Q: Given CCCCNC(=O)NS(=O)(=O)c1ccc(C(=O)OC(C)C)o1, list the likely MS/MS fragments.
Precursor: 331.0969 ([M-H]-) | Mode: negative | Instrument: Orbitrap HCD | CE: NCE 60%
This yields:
41.9980 9 CNO-
52.0187 15 C3H2N-
61.9700 4 NOS-
63.9619 8 O2S-
65.0028 7 C4HO-
77.9650 100 NO2S-
79.9807 9 H2NO2S-
82.0293 6 C4H4NO-
83.0133 6 C4H3O2-
111.0084 5 C5H3O3-
117.9965 4 C3H4NO2S-
125.9954 7
145.9915 9 C4H4NO3S-
153.0553 5 C8H9O3-
169.0504 4
232.0285 24 C8H10NO5S-
